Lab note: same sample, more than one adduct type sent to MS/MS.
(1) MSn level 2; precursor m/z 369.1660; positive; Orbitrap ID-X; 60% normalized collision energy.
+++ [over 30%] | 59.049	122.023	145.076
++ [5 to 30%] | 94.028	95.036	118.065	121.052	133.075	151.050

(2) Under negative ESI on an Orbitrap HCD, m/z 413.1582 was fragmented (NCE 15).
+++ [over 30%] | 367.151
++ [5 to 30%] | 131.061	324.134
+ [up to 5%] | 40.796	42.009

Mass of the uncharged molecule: 368.1587 from 369.1660 as [M+H]+, 368.1600 from 413.1582 as [M+HCOO]-.
- What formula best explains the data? C18H20N6O3
- Key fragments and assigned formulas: from the [M+H]+ precursor, 151.050 C7H7N2O2+, 122.023 C6H4NO2+, 95.036 C5H5NO+, 94.028 C5H4NO+, 59.049 C3H7O+
- Putative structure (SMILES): COCCOc1cc(C(=O)NCc2nnnn2-c2ccc(C)cc2)ccn1
